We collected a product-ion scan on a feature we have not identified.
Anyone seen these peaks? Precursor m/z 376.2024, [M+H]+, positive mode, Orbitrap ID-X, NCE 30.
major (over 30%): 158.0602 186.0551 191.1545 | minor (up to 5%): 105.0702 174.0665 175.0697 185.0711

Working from [M+H]+: M = 376.2024 - 1.0073 = 375.1951 Da.
Candidates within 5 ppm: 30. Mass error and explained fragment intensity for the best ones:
C15H27ClFN7O +0.4 ppm, 83%
C10H24F3N9O3 -0.8 ppm, 83%
C23H25N3O2 +1.2 ppm, 99%
C20H26FN3O3 -1.9 ppm, 99%
Rather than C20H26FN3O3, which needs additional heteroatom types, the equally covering C23H25N3O2 is selected (+1.2 ppm, RDBE 13).
Can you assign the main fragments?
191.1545 C12H19N2+, loss of C11H7NO2
186.0551 C11H8NO2+, loss of C12H18N2
158.0602 C10H8NO+, loss of C13H18N2O
Confirmed: O=C(Cc1cc2ccccc2[nH]c1=O)N1CCN(CCc2ccccc2)CC1 (C23H25N3O2).
